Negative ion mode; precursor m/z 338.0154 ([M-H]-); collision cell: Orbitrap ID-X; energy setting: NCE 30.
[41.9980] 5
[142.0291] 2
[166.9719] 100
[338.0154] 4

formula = C17H10ClN3OS
precursor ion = C17H9ClN3OS-
fragments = 41.9980 CNO-
groups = amide, nitrile, benzene ring, thiophene, aryl chloride
smiles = N#Cc1ccc(C=NNC(=O)c2sc3ccccc3c2Cl)cc1
